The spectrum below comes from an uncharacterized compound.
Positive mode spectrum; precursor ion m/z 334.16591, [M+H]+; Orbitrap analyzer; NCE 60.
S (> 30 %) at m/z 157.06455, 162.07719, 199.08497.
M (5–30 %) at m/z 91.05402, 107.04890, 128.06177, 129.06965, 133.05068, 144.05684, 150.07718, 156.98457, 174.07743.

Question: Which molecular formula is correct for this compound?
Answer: C19H19N5O
Question: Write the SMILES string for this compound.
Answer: Cn1ncc2c(N3CCCC4(C=Cc5ccccc5O4)C3)ncnc21
